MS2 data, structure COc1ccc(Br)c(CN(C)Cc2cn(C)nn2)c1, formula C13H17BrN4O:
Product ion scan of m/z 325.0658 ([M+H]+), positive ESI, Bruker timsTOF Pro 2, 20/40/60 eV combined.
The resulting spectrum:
tall: [198.976 97.077]
medium: [120.057 91.055 90.047 168.966 242.016 89.038 105.035 325.069 68.050 77.038]
